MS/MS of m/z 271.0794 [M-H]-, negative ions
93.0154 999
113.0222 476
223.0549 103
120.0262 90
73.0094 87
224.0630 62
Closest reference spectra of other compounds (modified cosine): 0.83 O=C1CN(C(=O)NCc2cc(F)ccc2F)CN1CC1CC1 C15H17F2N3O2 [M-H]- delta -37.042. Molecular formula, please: C14H10F2N4. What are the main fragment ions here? 120.0262 C7H3FN-, 113.0222 C6H3F2-, 93.0154 C6H2F-, 73.0094 C6H-. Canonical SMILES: Fc1ccc(CNc2ccc3nccnc3n2)c(F)c1. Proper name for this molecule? N-[(2,4-difluorophenyl)methyl]pyrido[2,3-b]pyrazin-6-amine. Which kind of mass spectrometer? Bruker timsTOF Pro 2. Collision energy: 40 eV. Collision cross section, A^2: 159.2.
